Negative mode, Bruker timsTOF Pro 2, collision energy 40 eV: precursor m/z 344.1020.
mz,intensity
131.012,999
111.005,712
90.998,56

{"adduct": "[M-H]-", "neutral_mass": "345.1089", "formula": "C18H14F3N3O", "groups": "amide, benzene ring, pyrazole, aryl fluoride", "smiles": "Cc1ccc(-n2nc(C)cc2NC(=O)c2c(F)cc(F)cc2F)cc1", "name": "2,4,6-trifluoro-N-[3-methyl-1-(4-methylphenyl)-1H-pyrazol-5-yl]benzamide"}
